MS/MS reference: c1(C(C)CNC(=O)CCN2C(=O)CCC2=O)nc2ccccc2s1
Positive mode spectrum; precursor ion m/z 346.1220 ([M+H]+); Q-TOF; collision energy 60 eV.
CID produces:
Mass	Height	label
80.051	11	C5H6N+
84.045	93	C4H6NO+
93.059	59	C6H7N+
98.061	24	C5H8NO+
100.040	79	C4H6NO2+
109.011	12
112.040	65	C5H6NO2+
125.032	14
126.055	100	C6H8NO2+
154.052	25
160.022	15	C9H6NS+
161.029	23	C9H7NS+
